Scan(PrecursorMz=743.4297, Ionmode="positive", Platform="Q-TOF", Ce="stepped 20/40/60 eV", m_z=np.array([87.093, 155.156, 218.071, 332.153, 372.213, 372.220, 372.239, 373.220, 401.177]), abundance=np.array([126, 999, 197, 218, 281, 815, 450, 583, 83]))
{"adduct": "[2M+H]+", "formula": "C20H26FN5O", "precursor_ion": "C40H53F2N10O2+", "smiles": "O=C(Nc1ccnn1Cc1ccccc1F)N1CCN(C2CCCC2)CC1"}
